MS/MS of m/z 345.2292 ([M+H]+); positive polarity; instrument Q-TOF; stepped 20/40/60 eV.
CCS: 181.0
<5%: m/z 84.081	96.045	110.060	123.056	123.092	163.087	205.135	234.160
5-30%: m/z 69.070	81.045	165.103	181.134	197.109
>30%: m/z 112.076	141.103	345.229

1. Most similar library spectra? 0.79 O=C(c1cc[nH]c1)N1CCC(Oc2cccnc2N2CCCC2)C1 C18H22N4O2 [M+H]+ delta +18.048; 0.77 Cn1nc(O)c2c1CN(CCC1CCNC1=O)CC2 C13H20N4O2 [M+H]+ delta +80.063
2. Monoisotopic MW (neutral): 344.2212
3. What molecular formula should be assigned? C19H28N4O2
4. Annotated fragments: 197.109 C13H13N2+, 181.134 C10H17N2O+, 165.103 C9H13N2O+, 141.103 C7H13N2O+, 123.056 C6H7N2O+, 112.076 C6H10NO+, 81.045 C4H5N2+, 69.070 C5H9+
5. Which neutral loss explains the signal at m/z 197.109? C6H16N2O2
6. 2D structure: C1(Oc2cccnc2N2CCCC2)CCN(CCC2CCNC2=O)C1
